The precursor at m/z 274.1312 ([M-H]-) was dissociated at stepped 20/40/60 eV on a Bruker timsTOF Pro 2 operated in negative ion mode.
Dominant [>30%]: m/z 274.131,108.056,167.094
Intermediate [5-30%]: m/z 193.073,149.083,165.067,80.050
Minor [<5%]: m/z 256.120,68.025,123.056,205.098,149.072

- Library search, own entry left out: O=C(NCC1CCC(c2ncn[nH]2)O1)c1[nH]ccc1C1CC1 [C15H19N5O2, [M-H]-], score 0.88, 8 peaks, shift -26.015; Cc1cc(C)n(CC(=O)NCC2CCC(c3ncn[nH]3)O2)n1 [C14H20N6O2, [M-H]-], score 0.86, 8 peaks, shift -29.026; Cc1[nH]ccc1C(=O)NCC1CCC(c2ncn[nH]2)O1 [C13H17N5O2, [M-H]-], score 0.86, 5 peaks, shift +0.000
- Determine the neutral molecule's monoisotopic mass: 275.1382
- Identify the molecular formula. C13H17N5O2
- Assign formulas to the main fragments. 256.120 C13H14N5O-; 193.073 C8H9N4O2-; 167.094 C7H11N4O-; 165.067 C8H9N2O2-; 149.083 C7H9N4-; 108.056 C5H6N3-; 80.050 C5H6N-; 68.025 C2H2N3-
- double_bond_equivalents: 8
- Structural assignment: Cc1cc[nH]c1C(=O)NCC1CCC(c2ncn[nH]2)O1
